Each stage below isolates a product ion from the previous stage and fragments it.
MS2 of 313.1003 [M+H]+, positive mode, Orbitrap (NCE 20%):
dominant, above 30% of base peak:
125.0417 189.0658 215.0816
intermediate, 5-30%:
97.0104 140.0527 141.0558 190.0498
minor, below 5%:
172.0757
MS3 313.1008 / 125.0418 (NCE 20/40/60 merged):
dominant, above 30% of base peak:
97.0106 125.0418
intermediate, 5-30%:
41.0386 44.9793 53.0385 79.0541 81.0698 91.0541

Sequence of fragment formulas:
C17H17N2O2S+, minus C10H8N2O2 gives C7H9S+
Q: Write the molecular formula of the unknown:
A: C17H16N2O2S
Q: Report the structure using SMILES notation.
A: c1csc(CC(C)NC(=O)c2cc(-c3ccccc3)on2)c1
